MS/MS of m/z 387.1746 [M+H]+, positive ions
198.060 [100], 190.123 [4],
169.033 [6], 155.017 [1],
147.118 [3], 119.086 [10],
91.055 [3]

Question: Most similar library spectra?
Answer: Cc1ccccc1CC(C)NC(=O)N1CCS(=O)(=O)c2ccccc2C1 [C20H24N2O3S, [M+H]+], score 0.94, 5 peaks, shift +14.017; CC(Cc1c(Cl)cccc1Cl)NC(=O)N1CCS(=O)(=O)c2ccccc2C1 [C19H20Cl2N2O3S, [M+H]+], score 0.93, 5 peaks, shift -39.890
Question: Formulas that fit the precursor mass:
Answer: C21H26N2O3S (+2.4 ppm), C17H25F2N4O2P (-2.6 ppm), C15H31O9P (-8.4 ppm); 100 CHNOPSFCl formulas within 10 ppm
Question: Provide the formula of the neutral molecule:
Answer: C21H26N2O3S
Question: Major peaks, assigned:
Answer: 198.060 C9H12NO2S+; 190.123 C12H16NO+; 169.033 C8H9O2S+; 147.118 C11H15+; 119.086 C9H11+
Question: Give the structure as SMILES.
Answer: Cc1ccc(CC(C)NC(=O)N2CCS(=O)(=O)c3ccccc3C2)c(C)c1
Question: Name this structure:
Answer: N-[1-(2,4-dimethylphenyl)propan-2-yl]-1,1-dioxo-2,3,4,5-tetrahydro-1lambda6,4-benzothiazepine-4-carboxamide
Question: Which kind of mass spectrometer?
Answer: Bruker timsTOF Pro 2
Question: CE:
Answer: 20/40/60 eV combined
Question: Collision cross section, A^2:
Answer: 183.2
